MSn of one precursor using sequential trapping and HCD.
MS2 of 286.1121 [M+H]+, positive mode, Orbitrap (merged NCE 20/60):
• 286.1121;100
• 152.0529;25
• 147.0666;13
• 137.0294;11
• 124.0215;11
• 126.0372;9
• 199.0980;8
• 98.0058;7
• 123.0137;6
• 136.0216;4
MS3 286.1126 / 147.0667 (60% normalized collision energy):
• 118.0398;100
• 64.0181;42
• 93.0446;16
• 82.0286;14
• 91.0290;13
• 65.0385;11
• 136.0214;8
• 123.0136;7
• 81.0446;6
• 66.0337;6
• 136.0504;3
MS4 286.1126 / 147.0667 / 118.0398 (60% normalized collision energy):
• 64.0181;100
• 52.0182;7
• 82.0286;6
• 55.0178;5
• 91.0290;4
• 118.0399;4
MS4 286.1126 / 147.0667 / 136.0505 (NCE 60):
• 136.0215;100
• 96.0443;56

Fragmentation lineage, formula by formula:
C14H16N5S+, minus C7H9NS gives C7H7N4+, minus CH3N gives C6H4N3+
{"formula": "C14H15N5S", "smiles": "c1csc(C2CCN(c3ncnc4[nH]ccc34)CC2)n1"}
